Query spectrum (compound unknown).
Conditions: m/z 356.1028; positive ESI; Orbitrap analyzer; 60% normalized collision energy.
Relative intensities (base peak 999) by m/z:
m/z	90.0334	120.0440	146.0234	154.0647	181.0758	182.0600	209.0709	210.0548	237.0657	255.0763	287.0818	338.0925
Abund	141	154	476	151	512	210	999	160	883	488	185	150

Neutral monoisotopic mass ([M+H]+): 356.1028 - 1.0073 = 355.0955 Da
Searched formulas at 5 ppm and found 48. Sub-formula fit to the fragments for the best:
C21H13N3O3 -0.5 ppm, 100%
C11H11F2N9O3 +0.7 ppm, 100%
C16H14ClN7O +1.9 ppm, 100%
Equal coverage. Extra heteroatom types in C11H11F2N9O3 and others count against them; C21H13N3O3 stands (-0.5 ppm, RDBE 17).
Breaking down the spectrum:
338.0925 C21H12N3O2+, loss of water (H2O)
237.0657 C14H9N2O2+, loss of C7H5NO
210.0548 C13H8NO2+, loss of C8H6N2O
209.0709 C13H9N2O+, loss of C8H5NO2
182.0600 C12H8NO+, loss of C9H6N2O2
120.0440 C7H6NO+, loss of C14H8N2O2
90.0334 C6H4N+, loss of C15H10N2O3
Q: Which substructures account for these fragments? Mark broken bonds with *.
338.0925 *c1cccc2c1-n1c(nc3ccccc3c1=O)-c1ccccc1NC2=O
237.0657 *c1cccc(O)c1-n1c(*)nc2ccccc2c1=O
210.0548 *c1ccccc1NC(=O)c1cccc(O)c1*
120.0440 *C(=O)Nc1ccccc1*
What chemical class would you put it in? Organoheterocyclic compounds > Diazanaphthalenes > Benzodiazines
Literature-reported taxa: Malbranchea circinata
Conclusion: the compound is c12ccccc1c(=O)n1c(n2)-c2ccccc2NC(=O)c2cccc(O)c2-1, formula C21H13N3O3.
